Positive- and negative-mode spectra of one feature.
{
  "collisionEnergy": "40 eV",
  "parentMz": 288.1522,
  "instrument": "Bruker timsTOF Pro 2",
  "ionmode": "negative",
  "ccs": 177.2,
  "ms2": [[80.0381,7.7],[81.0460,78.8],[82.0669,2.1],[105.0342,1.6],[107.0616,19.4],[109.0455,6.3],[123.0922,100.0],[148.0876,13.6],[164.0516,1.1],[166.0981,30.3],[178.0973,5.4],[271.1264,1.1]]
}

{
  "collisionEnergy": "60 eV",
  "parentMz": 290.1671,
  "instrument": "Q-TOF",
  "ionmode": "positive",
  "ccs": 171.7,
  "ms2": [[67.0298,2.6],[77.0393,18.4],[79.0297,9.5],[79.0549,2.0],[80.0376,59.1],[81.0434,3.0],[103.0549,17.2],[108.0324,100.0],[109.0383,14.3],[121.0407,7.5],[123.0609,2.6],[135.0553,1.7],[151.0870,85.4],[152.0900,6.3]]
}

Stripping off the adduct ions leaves 289.1595 from 288.1522 as [M-H]-, 289.1598 from 290.1671 as [M+H]+.
From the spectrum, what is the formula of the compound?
C16H20FN3O
Which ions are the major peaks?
from the [M+H]+ precursor, 151.0870 C8H11N2O+; 121.0407 C6H5N2O+; 108.0324 C5H4N2O+
What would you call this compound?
N-[2-(4-fluorophenyl)ethyl]-3-(2-methylpropyl)-1H-pyrazole-5-carboxamide
Putative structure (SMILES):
CC(C)Cc1cc(C(=O)NCCc2ccc(F)cc2)[nH]n1
